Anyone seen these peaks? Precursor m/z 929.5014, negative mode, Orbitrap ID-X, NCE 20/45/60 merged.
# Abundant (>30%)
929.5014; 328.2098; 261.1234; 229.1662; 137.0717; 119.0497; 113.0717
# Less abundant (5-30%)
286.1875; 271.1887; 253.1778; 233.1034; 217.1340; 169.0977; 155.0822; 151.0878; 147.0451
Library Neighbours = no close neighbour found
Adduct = [M-H]-
Formula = C46H66N12O9
Precursor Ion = C46H65N12O9-
Class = Carboxylic acids and derivatives / Amino acids, peptides, and analogues
Smiles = CCC(C)C(NC(=O)C(Cc1ccc(O)cc1)NC(=O)C(NC(=O)C(N)CCCN=C(N)N)C(C)C)C(=O)NC(Cc1cnc[nH]1)C(=O)N1CCCC1C(=O)NC(Cc1ccccc1)C(=O)O
Name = Angiotensin iii
